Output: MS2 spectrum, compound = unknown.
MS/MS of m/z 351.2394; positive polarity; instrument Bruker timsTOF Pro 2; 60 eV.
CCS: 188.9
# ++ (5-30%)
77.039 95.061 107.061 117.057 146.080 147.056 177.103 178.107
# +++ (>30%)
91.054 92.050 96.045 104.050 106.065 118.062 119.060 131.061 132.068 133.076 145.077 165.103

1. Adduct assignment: [M+H]+
2. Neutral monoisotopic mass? 350.2318
3. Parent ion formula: C18H31N4O3+
4. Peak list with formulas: 145.077 C9H9N2+; 133.076 C8H9N2+; 132.068 C8H8N2+; 119.060 C7H7N2+; 104.050 C7H6N+
5. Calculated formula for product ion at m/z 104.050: C7H6N+
6. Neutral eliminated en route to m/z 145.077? C9H22N2O3
7. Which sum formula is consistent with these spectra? C18H30N4O3
8. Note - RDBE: 6
9. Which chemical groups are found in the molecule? amide, lactam, methoxy, pyrazole
10. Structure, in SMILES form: CCC(=O)NCC1CC(=O)N(C(C)(C)C)C1c1cnn(CCOC)c1
